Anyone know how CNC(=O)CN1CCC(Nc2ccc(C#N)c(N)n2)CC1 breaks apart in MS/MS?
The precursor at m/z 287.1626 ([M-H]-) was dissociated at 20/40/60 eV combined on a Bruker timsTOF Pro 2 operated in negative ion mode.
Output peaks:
287.1630 100
133.0524 86
91.0303 23
228.1266 13
116.0260 11
132.0560 5
159.0683 3
